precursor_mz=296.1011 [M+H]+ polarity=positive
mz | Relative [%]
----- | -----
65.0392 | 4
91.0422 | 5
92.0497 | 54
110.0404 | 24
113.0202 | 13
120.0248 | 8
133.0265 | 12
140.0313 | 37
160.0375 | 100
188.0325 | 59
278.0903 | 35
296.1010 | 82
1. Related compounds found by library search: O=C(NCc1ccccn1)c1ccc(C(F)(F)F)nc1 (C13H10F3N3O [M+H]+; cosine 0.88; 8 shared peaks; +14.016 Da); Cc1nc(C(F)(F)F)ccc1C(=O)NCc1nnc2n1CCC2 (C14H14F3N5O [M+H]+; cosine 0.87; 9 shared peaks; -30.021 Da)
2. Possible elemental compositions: C14H12F3N3O (+2.0 ppm), C17H11F2N3 (+5.8 ppm), C9H15F2N5O2S (+8.0 ppm); 38 CHNOPSFCl formulas within 10 ppm
3. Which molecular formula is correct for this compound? C14H12F3N3O
4. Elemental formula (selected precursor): C14H13F3N3O+
5. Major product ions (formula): 278.0903 C14H11F3N3+; 188.0325 C8H5F3NO+; 160.0375 C7H5F3N+; 120.0248 C7H3FN+; 92.0497 C6H6N+
6. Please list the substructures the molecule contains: amide, pyridine, trifluoromethyl
7. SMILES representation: Cc1nc(C(F)(F)F)ccc1C(=O)NCc1ccccn1
8. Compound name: 2-methyl-N-[(pyridin-2-yl)methyl]-6-(trifluoromethyl)pyridine-3-carboxamide
9. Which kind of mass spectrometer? Bruker timsTOF Pro 2
10. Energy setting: stepped 20/40/60 eV
11. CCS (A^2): 167.6
